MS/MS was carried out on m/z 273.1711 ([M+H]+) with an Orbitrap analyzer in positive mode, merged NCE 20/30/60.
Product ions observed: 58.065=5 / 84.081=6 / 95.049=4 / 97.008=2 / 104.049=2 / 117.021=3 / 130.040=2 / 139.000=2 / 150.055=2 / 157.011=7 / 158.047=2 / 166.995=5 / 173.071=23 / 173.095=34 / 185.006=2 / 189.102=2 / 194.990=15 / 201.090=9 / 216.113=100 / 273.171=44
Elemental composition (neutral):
C15H20N4O
Name:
6-methoxy-3-methyl-2-(4-methylpiperazin-1-yl)quinoxaline
Top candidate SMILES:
COc1ccc2nc(N3CCN(C)CC3)c(C)nc2c1
